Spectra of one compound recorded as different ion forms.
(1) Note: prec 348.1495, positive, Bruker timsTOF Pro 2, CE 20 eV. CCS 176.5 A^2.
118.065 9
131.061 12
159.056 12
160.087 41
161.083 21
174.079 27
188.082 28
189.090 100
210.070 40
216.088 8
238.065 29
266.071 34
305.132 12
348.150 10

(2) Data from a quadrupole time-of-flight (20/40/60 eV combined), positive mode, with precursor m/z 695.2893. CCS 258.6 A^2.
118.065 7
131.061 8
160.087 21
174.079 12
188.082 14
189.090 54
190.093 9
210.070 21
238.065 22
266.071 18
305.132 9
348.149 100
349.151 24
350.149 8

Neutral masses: 347.1422 from 348.1495 as [M+H]+; 347.1410 from 695.2893 as [2M+H]+.
1. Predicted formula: C16H21N5O2S
2. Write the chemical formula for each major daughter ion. from the [M+H]+ precursor, 266.071 C10H12N5O2S+, 216.088 C10H10N5O+, 118.065 C8H8N+
3. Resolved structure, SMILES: c1(CS(=O)C2CCCCC2)cccc(NC(=O)Cn2cnnn2)c1
4. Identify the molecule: N-{3-[(cyclohexanesulfinyl)methyl]phenyl}-2-(1H-1,2,3,4-tetrazol-1-yl)acetamide
